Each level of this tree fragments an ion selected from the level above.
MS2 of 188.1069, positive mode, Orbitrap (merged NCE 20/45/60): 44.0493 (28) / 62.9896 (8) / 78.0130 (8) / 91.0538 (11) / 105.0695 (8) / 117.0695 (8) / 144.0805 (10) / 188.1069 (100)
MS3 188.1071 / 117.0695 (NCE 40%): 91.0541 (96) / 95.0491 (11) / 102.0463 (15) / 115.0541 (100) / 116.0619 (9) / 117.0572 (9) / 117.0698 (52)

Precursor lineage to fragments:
C12H14NO+, minus C3H5NO gives C9H9+
ADDUCT: [M+H-H2O]+
FORMULA: C12H15NO2
SMILES: C1(C(=O)O)CNCC(c2ccccc2)C1
